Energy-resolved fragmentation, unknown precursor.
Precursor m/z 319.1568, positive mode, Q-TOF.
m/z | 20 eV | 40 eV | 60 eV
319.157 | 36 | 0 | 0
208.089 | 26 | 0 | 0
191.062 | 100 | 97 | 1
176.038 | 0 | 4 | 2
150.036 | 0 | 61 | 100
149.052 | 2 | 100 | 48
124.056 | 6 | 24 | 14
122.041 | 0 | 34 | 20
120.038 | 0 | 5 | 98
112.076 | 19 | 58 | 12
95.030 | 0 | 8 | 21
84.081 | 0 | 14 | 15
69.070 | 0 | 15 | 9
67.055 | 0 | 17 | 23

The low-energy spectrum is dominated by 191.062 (C10H8FN2O+), the high-energy spectrum by 150.036 (C8H5FNO+).
Question: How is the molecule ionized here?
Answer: [M+H]+
Question: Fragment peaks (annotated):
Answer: 208.089 C10H11FN3O+, 191.062 C10H8FN2O+, 150.036 C8H5FNO+, 149.052 C8H6FN2+, 124.056 C7H7FN+, 122.041 C7H5FN+, 112.076 C6H10NO+, 95.030 C6H4F+
Question: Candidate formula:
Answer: C16H19FN4O2
Question: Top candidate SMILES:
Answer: Cc1nc(C(NC(=O)C2CCC(N)C2)c2ccccc2F)no1
Question: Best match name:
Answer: 3-amino-N-[(2-fluorophenyl)(5-methyl-1,2,4-oxadiazol-3-yl)methyl]cyclopentane-1-carboxamide
